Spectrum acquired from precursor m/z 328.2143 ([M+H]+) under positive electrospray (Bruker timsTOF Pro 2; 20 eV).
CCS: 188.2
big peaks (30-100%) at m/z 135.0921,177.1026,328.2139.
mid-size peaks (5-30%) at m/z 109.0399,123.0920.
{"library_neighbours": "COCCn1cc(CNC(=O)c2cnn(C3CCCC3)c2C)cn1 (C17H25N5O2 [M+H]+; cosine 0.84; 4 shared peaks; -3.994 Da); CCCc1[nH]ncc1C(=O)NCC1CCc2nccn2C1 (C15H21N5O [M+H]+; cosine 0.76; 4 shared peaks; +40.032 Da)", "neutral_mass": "327.2059", "formula": "C18H25N5O", "fragments": "177.1026 C10H13N2O+, 135.0921 C8H11N2+, 123.0920 C7H11N2+", "rdbe": "9", "smiles": "c1(N(C)C)cccnc1CNC(=O)c1cnn(C2CCCC2)c1C"}
